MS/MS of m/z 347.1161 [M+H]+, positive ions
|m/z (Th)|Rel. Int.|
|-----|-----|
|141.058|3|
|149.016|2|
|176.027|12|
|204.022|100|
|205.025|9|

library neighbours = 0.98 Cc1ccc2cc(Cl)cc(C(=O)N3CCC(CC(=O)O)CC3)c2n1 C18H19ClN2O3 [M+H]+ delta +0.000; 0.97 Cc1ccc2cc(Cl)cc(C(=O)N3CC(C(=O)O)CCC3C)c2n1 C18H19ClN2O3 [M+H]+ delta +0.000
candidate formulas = C18H19ClN2O3 (+1.2 ppm), C8H17ClF2N8O3 (+2.3 ppm), C14H20F5O2P (-9.5 ppm); 90 CHNOPSFCl formulas within 10 ppm
formula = C18H19ClN2O3
precursor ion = C18H20ClN2O3+
fragments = 204.022 C11H7ClNO+, 176.027 C10H7ClN+, 141.058 C10H7N+
smiles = Cc1ccc2cc(Cl)cc(C(=O)N3CCCCC3CC(=O)O)c2n1
instrument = Bruker timsTOF Pro 2
collision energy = 40 eV
ccs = 175.9
